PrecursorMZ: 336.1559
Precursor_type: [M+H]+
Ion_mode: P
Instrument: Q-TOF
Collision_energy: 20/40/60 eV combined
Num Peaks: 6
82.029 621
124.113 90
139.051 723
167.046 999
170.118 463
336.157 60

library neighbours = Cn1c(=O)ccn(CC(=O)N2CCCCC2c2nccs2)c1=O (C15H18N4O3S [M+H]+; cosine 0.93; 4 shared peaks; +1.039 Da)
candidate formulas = C16H21N3O5 (+1.5 ppm), C19H20F3NO (-3.2 ppm), C14H26FN3OS2 (-4.5 ppm); 43 CHNOPSFCl formulas within 10 ppm
formula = C16H21N3O5
fragments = 170.118 C9H16NO2+; 167.046 C7H7N2O3+; 139.051 C6H7N2O2+; 124.113 C8H14N+; 82.029 C4H4NO+
smiles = C12CCCCC1N(C(=O)Cn1ccc(=O)n(C)c1=O)C(C(=O)O)C2
